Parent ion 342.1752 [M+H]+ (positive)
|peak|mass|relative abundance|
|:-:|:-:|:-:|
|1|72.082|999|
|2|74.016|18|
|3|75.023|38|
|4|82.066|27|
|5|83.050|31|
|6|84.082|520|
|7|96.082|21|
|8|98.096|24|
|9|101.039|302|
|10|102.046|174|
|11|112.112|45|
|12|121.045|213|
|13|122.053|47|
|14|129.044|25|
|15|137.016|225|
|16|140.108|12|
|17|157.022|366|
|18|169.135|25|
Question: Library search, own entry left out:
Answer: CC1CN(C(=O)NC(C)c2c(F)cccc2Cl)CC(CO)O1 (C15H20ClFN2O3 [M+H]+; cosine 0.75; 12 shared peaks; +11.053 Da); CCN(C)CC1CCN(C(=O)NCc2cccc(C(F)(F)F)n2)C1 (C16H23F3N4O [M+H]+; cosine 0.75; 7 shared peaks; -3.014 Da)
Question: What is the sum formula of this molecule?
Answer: C17H25ClFN3O
Question: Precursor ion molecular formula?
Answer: C17H26ClFN3O+
Question: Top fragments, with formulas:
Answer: 157.022 C8H7ClF+; 84.082 C5H10N+; 72.082 C4H10N+
Question: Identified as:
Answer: N-[2-(2-chloro-6-fluorophenyl)ethyl]-3-{[ethyl(methyl)amino]methyl}pyrrolidine-1-carboxamide
Question: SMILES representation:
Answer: CCN(C)CC1CCN(C(=O)NCCc2c(F)cccc2Cl)C1
Question: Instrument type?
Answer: Bruker timsTOF Pro 2
Question: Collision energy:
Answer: 60 eV
Question: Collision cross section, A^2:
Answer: 170.5
